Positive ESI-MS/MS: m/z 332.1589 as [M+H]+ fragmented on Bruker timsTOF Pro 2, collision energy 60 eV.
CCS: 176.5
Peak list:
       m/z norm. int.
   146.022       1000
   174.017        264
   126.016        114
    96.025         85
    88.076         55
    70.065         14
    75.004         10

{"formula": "C15H20F3N3O2", "smiles": "CC(C)(CNC(=O)c1ccc(C(F)(F)F)nc1)N1CCOCC1"}
